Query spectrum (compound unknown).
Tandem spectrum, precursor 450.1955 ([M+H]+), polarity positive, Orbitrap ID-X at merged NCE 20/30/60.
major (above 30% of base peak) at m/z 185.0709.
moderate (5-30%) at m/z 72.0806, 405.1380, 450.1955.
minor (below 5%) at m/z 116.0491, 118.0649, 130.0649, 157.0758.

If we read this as [M+H]+, the neutral should be 450.1955 - 1.0073 = 449.1882 Da.
A 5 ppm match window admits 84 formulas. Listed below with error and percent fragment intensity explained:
C24H27N5O2S -0.7 ppm, 100%
C19H28ClN9S +1.2 ppm, 100%
C21H25F2N5O4 +1.7 ppm, 100%
Both C24H27N5O2S and C19H28ClN9S annotate the same product ions, yet the formula is C24H27N5O2S (-0.7 ppm, RDBE 14).
Working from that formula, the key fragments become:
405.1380 C22H21N4O2S+, loss of dimethylamine or ethylamine (C2H7N)
185.0709 C11H9N2O+, loss of C13H19N3OS
72.0806 C4H10N+, loss of C20H18N4O2S
Annotated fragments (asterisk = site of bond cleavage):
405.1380 *CCN(C(=O)c1cnn(-c2ccccc2)c1C)c1nc2c(OC)ccc(C)c2s1
185.0709 *C(=O)c1cnn(-c2ccccc2)c1C
72.0806 *CCN(C)C
The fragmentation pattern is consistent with COc1ccc(C)c2sc(N(CCN(C)C)C(=O)c3cnn(-c4ccccc4)c3C)nc12, formula C24H27N5O2S.
